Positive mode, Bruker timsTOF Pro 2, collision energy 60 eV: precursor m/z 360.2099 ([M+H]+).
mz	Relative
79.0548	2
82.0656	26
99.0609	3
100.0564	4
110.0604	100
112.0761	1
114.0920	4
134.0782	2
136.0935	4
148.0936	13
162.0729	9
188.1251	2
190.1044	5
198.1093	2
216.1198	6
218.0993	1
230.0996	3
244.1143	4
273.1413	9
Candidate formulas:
C19H31ClFNO2 (-0.3 ppm), C17H27F2N3O3 (+1.6 ppm), C10H30N7O5P (-5.5 ppm), C15H29N5O3S (+9.8 ppm); 40 CHNOPSFCl formulas within 10 ppm
Give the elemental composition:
C17H27F2N3O3
Mass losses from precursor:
C4H9NO (morpholine) to 273.1413
Enter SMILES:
C1CC(C(F)F)CCN1C(=O)C1CC(=O)N(CCN2CCOCC2)C1
Which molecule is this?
4-[4-(difluoromethyl)piperidine-1-carbonyl]-1-[2-(morpholin-4-yl)ethyl]pyrrolidin-2-one
